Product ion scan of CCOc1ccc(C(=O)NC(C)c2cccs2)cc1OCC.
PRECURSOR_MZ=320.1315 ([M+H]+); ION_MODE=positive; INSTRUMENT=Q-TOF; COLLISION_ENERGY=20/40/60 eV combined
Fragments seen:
s [over 30%]: 111.0267
m [5 to 30%]: 210.1133, 193.0866, 77.0387, 93.0336, 139.0759
w [up to 5%]: 137.0240, 113.0223, 167.1076, 67.0544, 165.0554
Collision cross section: 179.9
